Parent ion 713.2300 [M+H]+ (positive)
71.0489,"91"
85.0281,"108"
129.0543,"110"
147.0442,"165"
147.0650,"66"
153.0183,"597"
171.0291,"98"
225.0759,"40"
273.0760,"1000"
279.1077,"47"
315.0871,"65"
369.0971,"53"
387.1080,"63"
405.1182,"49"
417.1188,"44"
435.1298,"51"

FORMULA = C32H40O18
PRECURSOR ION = C32H41O18+
FRAGMENTS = 273.0760 C15H13O5+, 153.0183 C7H5O4+, 147.0442 C9H7O2+
CLASS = Flavonoid glycosides
NP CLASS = Shikimates and Phenylpropanoids > Flavonoids > Flavanones
NAME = Theaflavanoside II
SMILES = C1(O)C(O)C(COC2OCC(O)C(O)C2O)OC(Oc2cc(O)c3c(c2)OC(c2ccc(O)cc2)CC3=O)C1OC1OC(C)C(O)C(O)C1O
REPORTED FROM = Camellia sinensis
INSTRUMENT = Orbitrap ID-X
COLLISION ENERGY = merged NCE 15/20/60
